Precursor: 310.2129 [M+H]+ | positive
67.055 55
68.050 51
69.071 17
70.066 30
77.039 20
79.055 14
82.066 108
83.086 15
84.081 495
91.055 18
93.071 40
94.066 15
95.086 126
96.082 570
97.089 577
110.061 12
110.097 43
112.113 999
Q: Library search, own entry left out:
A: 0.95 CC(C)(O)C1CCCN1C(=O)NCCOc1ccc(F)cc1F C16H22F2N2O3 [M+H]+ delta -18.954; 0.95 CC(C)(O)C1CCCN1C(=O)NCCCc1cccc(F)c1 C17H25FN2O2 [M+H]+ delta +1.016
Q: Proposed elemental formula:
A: C16H27N3O3
Q: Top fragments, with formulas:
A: 112.113 C7H14N+, 97.089 C6H11N+, 96.082 C6H10N+, 95.086 C7H11+, 84.081 C5H10N+, 82.066 C5H8N+, 68.050 C4H6N+, 67.055 C5H7+
Q: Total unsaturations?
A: 5
Q: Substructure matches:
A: alcohol, urea, pyrrolidine
Q: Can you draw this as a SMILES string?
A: Cc1noc(C)c1CCCNC(=O)N1CCCC1C(C)(C)O
Q: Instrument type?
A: Bruker timsTOF Pro 2
Q: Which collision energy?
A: 60 eV
Q: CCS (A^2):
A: 167.8
